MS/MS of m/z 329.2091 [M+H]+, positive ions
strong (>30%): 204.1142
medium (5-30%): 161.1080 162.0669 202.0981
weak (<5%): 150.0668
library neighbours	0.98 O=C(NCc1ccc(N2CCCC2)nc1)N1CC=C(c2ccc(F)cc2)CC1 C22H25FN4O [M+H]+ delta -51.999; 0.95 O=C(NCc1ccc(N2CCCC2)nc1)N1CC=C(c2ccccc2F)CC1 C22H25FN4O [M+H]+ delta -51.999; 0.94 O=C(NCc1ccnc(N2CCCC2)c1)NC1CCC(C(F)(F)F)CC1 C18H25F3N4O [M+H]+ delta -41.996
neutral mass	328.2012
candidate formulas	C17H24N6O (+2.0 ppm), C15H29N4O2P (-3.0 ppm), C12H24F4N6 (+6.0 ppm), C12H30FN4O3P (-6.5 ppm); 25 CHNOPSFCl formulas within 10 ppm
formula	C17H24N6O
fragments	204.1142 C11H14N3O+, 202.0981 C11H12N3O+, 162.0669 C8H8N3O+, 161.1080 C10H13N2+
rdbe	9
smiles	CN(Cc1cnn(C)c1)C(=O)NCc1ccc(N2CCCC2)nc1
instrument	Bruker timsTOF Pro 2
collision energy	40 eV
ccs	175.7
